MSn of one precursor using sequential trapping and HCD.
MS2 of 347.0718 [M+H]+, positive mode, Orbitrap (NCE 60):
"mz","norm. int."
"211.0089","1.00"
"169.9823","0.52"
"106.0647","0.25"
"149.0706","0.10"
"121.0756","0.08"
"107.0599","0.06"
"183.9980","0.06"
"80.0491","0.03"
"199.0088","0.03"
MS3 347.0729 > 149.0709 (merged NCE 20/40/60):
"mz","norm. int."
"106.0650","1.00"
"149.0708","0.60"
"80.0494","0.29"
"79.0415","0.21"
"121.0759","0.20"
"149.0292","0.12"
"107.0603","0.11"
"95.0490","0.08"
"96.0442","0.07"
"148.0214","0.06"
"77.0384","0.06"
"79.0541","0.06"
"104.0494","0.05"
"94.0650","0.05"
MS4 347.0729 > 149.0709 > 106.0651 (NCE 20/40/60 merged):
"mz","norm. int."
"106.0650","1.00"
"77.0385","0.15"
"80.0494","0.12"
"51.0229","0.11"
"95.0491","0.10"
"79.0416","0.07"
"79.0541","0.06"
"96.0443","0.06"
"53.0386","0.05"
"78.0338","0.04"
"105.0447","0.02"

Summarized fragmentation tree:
C16H16ClN4OS+ -(C8H7ClN2S)-> C8H9N2O+ -(CHNO)-> C7H8N+
1. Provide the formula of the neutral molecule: C16H15ClN4OS
2. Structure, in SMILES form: n1c(N(C)CC(=O)NCc2ccncc2)sc2cccc(Cl)c12
